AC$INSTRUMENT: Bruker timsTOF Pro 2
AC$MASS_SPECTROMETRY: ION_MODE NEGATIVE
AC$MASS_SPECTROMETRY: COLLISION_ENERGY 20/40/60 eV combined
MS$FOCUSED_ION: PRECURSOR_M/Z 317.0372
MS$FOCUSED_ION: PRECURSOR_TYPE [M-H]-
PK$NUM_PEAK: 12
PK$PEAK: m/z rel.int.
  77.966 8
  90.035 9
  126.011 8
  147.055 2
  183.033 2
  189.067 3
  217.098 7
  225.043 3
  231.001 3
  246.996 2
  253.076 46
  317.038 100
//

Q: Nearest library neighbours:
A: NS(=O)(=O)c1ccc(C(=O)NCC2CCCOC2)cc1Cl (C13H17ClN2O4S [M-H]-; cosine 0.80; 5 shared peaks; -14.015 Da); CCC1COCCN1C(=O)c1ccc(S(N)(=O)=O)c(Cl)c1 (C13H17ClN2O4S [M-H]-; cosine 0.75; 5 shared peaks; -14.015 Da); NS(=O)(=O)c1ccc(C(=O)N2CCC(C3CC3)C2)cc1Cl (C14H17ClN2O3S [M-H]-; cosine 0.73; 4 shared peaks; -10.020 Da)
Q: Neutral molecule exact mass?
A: 318.0441
Q: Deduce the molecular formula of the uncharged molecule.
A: C12H15ClN2O4S
Q: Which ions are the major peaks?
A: 126.011 C6H5ClN-; 90.035 C6H4N-; 77.966 NO2S-
Q: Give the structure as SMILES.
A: CC1(O)CCN(C(=O)c2ccc(S(N)(=O)=O)c(Cl)c2)C1
